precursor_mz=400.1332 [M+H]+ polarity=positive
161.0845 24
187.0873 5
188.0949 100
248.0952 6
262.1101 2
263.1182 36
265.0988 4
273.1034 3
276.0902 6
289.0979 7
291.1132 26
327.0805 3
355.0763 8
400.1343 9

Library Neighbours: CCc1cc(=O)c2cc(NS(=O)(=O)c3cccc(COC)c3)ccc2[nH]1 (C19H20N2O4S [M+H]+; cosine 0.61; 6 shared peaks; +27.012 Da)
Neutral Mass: 399.1253
Formula: C20H21N3O4S
Precursor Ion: C20H22N3O4S+
Fragments: 355.0763 C18H15N2O4S+, 188.0949 C11H12N2O+, 187.0873 C11H11N2O+
Smiles: CCc1cc(=O)c2cc(NS(=O)(=O)c3cccc(C(=O)N(C)C)c3)ccc2[nH]1
Instrument: Bruker timsTOF Pro 2
Collision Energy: 40 eV
Ccs: 193.2
